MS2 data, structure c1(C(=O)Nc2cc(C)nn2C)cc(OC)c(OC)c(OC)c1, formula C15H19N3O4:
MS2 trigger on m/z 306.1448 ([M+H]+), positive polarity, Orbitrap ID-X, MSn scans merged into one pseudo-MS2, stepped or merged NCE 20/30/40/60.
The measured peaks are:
{"mz": [53.0385,79.0542,81.0334,95.0491,96.0569,124.0518,138.0661,139.0753,152.0467,167.0703,195.0651,306.1448], "intensity": [26,10,20,13,9,9,9,9,14,13,100,56]}
